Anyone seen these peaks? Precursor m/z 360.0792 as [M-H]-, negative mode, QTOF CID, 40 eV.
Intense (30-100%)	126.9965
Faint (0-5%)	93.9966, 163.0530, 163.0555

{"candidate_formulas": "C14H20ClN3O4S (+0.5 ppm), C22H16ClNO2 (-1.3 ppm), C10H19NO13 (+2.3 ppm); 112 CHNOPSFCl formulas within 10 ppm", "formula": "C14H20ClN3O4S", "precursor_ion": "C14H19ClN3O4S-", "smiles": "CS(=O)(=O)N1CCN(C(=O)NCCOc2cccc(Cl)c2)CC1"}
